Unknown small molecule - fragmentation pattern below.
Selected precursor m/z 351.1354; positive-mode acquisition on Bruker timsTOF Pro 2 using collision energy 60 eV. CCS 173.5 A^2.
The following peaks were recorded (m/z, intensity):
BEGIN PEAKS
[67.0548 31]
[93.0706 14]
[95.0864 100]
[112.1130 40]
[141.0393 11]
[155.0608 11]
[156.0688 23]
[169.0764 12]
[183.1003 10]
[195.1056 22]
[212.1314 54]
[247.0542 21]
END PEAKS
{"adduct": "[M+H]+", "neutral_mass": "350.1276", "precursor_ion": "C15H22F3N2O2S+", "fragments": "112.1130 C7H14N+; 95.0864 C7H11+; 67.0548 C5H7+", "formula": "C15H21F3N2O2S", "rdbe": "5", "groups": "primary amine; aniline nitrogen; benzene ring; trifluoromethyl", "smiles": "CS(=O)(=O)c1ccc(NC2CCCC(CN)C2)c(C(F)(F)F)c1", "name": "N-[3-(aminomethyl)cyclohexyl]-4-methanesulfonyl-2-(trifluoromethyl)aniline"}
